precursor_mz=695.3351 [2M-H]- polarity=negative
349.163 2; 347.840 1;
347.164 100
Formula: C15H28N2O5S
Instrument: Bruker timsTOF Pro 2
Collision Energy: 40 eV
Ccs: 263.5
